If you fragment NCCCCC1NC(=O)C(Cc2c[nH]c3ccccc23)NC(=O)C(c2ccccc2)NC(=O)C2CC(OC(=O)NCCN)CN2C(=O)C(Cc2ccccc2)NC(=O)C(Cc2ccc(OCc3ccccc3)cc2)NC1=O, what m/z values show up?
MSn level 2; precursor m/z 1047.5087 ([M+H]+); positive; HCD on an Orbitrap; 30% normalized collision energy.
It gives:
       m/z   Relative
=====================
   84.0809         82
  105.0662         56
  129.1027        100
  159.0922         96
  298.1574         50
  305.1623         62
  315.1838         42
